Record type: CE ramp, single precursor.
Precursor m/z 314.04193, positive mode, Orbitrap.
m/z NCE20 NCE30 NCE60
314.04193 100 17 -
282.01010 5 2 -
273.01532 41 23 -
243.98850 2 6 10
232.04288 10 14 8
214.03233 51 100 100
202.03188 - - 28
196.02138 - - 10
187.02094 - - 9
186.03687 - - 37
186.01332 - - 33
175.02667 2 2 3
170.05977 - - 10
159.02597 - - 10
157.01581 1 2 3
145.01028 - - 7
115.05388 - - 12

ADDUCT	[M+H]+
FRAGMENTS	273.01532 C13H9N2OS2+, 243.98850 C12H6NOS2+
FORMULA	C15H11N3OS2
SMILES	CC1=Nn2c(nc3scc(-c4ccccc4)c3c2=O)SC1
